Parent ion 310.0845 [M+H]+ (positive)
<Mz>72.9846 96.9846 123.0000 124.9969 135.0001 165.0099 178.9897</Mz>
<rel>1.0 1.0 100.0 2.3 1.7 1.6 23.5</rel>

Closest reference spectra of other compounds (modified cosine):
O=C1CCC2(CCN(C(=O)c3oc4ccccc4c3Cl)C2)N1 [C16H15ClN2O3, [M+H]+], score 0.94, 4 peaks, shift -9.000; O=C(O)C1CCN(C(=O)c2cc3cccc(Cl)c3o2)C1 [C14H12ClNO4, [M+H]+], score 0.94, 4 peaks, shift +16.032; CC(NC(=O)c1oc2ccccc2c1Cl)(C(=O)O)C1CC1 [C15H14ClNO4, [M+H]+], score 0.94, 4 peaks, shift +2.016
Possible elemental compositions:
C15H16ClNO4 (+1.4 ppm), C6H15ClF3N7S (+7.1 ppm), C10H16FN3O5S (-7.3 ppm); 56 CHNOPSFCl formulas within 10 ppm
MolecularFormula:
C15H16ClNO4
What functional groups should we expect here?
amide; alcohol; methoxy; benzene ring; pyrrolidine; furan; aryl chloride
Which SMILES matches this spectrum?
COC1CC(CO)N(C(=O)c2oc3ccccc3c2Cl)C1
MS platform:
Bruker timsTOF Pro 2
Collision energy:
60 eV
Collision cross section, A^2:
168.4
